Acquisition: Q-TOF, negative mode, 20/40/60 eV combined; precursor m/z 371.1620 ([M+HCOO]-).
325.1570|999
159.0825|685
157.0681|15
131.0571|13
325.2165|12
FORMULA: C19H22N2O3
FRAGMENTS: 325.1570 C19H21N2O3-, 159.0825 C11H11O-
RDBE: 10
SMILES: Cc1noc(C)c1CCNC(=O)C1CC12CCOc1ccccc12
